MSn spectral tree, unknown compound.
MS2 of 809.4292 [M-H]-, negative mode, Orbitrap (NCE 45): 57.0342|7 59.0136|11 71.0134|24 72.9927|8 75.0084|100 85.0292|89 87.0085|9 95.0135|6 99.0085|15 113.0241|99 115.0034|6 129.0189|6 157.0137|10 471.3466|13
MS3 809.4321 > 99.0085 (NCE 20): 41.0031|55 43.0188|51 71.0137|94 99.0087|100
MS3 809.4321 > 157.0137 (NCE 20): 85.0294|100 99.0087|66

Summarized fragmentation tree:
C42H65O15- -(C38H62O12)-> C4H3O3-
C42H65O15- -(C36H60O10)-> C6H5O5-
Write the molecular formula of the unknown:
C42H66O15
Which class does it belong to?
Prenol lipids / Terpene glycosides
To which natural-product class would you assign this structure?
Terpenoids > Triterpenoids
Inferred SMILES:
OCC1(C)C(OC2OC(C(=O)O)C(O)C(O)C2O)CCC2(C)C1CCC1(C)C2CC=C2C3CC(C)(C)CCC3(C(=O)OC3OC(CO)C(O)C(O)C3O)CCC21C
Give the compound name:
Ilexoside xlviii
Reported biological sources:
Chenopodium quinoa, Ilex rotunda, Ilex pernyi and others
